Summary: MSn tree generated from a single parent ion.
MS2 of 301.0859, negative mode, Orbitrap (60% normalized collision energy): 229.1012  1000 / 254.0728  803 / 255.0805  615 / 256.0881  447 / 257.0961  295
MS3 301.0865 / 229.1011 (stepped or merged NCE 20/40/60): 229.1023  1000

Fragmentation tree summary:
C20H13O3-, minus C2O3 gives C18H13-
Q: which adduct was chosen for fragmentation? [M-H]-. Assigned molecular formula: C20H14O3. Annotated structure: c1(C(=O)c2ccc3c4c(cccc24)CC3)ccccc1C(=O)O.
